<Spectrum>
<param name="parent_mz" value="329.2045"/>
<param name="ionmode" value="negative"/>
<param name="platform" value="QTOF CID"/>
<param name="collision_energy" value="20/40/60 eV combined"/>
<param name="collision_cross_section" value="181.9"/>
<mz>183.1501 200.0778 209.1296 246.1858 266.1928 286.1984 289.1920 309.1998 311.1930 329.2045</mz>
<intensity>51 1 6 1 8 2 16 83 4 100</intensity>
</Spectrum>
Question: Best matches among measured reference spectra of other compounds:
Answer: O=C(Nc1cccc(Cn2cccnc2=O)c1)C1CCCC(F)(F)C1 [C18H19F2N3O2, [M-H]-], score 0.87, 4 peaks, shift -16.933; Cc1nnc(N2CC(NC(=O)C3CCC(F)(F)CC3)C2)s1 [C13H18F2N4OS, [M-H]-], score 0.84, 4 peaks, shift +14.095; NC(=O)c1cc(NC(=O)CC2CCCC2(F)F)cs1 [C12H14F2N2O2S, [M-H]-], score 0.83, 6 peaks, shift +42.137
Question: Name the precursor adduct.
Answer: [M-H]-
Question: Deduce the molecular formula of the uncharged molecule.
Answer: C17H28F2N2O2
Question: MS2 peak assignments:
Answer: 309.1998 C17H26FN2O2-, 289.1920 C17H25N2O2-, 183.1501 C10H19N2O-
Question: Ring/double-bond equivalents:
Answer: 4
Question: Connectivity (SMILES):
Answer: NC(=O)CN(CCC1CCCCC1)C(=O)C1CCCC(F)(F)C1
